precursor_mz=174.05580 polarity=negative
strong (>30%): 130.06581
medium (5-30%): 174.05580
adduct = [M-H]-
neutral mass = 175.0633
formula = C10H9NO2
fragments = 130.06581 C9H8N-
smiles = Cc1cccc2[nH]c(C(=O)O)cc12
instrument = Orbitrap ID-X
collision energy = NCE 20
